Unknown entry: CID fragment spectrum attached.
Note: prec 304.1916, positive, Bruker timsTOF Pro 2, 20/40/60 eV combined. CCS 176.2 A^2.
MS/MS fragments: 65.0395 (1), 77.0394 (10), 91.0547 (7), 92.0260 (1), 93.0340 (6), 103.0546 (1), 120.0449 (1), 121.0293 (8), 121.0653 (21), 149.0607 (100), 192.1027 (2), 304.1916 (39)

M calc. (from [M+H]+): 304.1916 - 1.0073 = 303.1843 Da
12 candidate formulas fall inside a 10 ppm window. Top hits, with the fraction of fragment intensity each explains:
C11H25N7OS +0.6 ppm, 98%
C18H25NO3 +2.9 ppm, 100%
C16H22FN5 -5.3 ppm, 31%
C13H26ClN5O +5.7 ppm, 71%
C12H26N5O2P +6.3 ppm, 30%
Given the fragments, C18H25NO3 is the most plausible formula (+2.9 ppm; RDBE 7).
Assign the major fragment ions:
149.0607 C9H9O2+, loss of C9H17NO
121.0653 C8H9O+, loss of C10H17NO2
121.0293 C7H5O2+, loss of C11H21NO
93.0340 C6H5O+, loss of C12H21NO2
91.0547 C7H7+, loss of C11H19NO3
77.0394 C6H5+, loss of C12H21NO3; phenyl
Structural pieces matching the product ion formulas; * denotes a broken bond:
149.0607 *C(=O)c1cccc(OCC)c1
121.0653 *c1cccc(OCC)c1
121.0293 *Oc1cccc(C(*)=O)c1
93.0340 *Oc1cccc(*)c1
Assigned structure CCOc1cccc(C(=O)N2CCOCC2CC2CCC2)c1; molecular formula C18H25NO3.
